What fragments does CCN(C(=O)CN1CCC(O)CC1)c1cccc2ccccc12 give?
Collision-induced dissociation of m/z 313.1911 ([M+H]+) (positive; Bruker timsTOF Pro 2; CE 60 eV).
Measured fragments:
	114.0916	100
	96.0813	25
	71.0491	14
	70.0652	9
	141.0705	6
	84.0809	6
	129.0705	3
	143.0727	3
	115.0551	2
	156.0804	2
	184.1139	2
CCS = 178.6
